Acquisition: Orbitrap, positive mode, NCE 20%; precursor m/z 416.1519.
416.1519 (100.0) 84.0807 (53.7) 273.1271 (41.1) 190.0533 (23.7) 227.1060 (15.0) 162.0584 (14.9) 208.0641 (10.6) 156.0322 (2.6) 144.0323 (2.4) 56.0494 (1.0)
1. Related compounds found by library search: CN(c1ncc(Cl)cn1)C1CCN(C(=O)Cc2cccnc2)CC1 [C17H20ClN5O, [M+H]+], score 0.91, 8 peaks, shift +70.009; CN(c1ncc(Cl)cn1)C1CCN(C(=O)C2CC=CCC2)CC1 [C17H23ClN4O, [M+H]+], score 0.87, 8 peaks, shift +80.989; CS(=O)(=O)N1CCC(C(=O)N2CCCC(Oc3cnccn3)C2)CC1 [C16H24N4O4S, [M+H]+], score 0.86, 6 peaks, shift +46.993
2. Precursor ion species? [M+H]+
3. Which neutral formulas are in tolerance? C15H20ClF2N9O (-0.3 ppm), C17H26ClN5O3S (+0.3 ppm), C18H21F4N5S (-1.8 ppm), C11H27ClN9O2PS (+2.8 ppm); 77 CHNOPSFCl formulas within 5 ppm
4. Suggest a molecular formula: C17H26ClN5O3S
5. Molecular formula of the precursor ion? C17H27ClN5O3S+
6. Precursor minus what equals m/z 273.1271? C5H6ClN3
7. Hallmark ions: 84.0807 = tetrahydropyridinium (piperidine type)
8. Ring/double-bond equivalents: 7
9. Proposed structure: CN(c1ncc(Cl)cn1)C1CCN(C(=O)C2CCN(S(C)(=O)=O)CC2)CC1
10. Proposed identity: 5-chloro-N-[1-(1-methanesulfonylpiperidine-4-carbonyl)piperidin-4-yl]-N-methylpyrimidin-2-amine
